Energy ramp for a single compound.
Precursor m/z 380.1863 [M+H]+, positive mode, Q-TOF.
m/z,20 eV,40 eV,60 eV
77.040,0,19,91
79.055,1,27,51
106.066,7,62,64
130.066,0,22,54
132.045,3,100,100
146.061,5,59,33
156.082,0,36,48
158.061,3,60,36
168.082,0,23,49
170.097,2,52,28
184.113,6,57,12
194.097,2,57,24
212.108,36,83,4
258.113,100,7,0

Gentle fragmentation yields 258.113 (C15H16NO3+) as the main ion, while stronger fragmentation makes 132.045 (C8H6NO+) the main ion.
Which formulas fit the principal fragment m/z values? 258.113 C15H16NO3+, 212.108 C14H14NO+, 194.097 C14H12N+, 184.113 C13H14N+, 170.097 C12H12N+, 168.082 C12H10N+, 158.061 C10H8NO+, 156.082 C11H10N+. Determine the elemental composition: C23H25NO4. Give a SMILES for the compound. O=C(Nc1cccc(COCCc2ccccc2)c1)C1CC2(C1)CC2C(=O)O.
